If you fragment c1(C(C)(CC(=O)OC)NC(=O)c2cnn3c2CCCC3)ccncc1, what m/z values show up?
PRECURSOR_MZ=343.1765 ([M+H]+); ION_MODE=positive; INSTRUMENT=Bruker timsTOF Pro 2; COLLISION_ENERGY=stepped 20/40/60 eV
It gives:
strong (>30%): 121.077 [C7H9N2+] 149.071 [C8H9N2O+] 343.177 [C18H23N4O3+]
medium (5-30%): 94.066 121.040 [C6H5N2O+] 178.087 [C10H12NO2+] 270.148
weak (<5%): 80.050 [C5H6N+]
CCS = 189.8
